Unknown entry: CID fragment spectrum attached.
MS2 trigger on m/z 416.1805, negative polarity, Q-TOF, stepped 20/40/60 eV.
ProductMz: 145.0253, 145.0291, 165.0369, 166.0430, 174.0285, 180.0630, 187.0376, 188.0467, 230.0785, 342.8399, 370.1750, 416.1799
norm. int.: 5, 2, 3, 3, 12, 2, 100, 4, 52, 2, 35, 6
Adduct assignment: [M+HCOO]-. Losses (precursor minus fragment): CH2O2 (formic acid from the adduct) to 370.1750. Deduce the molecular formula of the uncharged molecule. C18H24F3N3O2. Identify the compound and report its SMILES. O=C(NCC1CCCNC1)N1CCOC(c2ccc(C(F)(F)F)cc2)C1. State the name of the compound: N-[(piperidin-3-yl)methyl]-2-[4-(trifluoromethyl)phenyl]morpholine-4-carboxamide.
